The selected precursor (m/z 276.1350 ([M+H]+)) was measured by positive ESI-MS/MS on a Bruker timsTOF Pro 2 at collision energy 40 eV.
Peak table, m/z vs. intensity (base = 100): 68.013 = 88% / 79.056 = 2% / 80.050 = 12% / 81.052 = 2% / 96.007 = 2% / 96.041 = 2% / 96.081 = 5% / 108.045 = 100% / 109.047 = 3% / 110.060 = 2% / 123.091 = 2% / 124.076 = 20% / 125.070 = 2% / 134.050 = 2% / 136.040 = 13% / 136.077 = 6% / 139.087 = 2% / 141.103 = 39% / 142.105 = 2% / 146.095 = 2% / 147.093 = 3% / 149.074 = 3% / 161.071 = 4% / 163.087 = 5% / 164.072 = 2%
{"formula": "C14H17N3O3", "smiles": "O=C1NCC2C1CCCN2C(=O)c1conc1C1CC1"}
